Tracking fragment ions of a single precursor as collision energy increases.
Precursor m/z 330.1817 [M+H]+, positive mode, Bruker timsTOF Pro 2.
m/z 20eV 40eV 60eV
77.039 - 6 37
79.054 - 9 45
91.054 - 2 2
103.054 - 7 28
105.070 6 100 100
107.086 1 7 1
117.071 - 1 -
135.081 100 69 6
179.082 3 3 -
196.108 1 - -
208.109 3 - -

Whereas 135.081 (C9H11O+) is the most intense fragment under gentle conditions, 105.070 (C8H9+) prevails under harsh ones.
From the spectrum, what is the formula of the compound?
C18H23N3O3
Give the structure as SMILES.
COc1cc(C)ccc1CNC(=O)c1c(C)nc(C(C)C)[nH]c1=O
